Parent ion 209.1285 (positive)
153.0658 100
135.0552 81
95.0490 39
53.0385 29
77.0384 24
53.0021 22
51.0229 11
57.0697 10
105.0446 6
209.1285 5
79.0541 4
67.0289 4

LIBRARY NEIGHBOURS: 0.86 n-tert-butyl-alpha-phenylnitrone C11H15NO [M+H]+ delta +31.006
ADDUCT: [M+H]+
FORMULA: C11H16N2O2
SMILES: CC(C)(C)n1nc(C(=O)O)cc1C1CC1
INSTRUMENT: Orbitrap ID-X, MSn scans merged into one pseudo-MS2
COLLISION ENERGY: stepped or merged NCE 15/20/40/60
